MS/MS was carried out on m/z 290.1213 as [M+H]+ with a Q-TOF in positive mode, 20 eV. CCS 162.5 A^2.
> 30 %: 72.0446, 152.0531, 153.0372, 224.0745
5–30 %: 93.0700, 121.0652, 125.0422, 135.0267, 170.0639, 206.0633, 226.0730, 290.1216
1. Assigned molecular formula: C16H19NO2S
2. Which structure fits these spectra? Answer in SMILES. O=C(NCC1OCCc2sccc21)C1CC2C=CC1C2
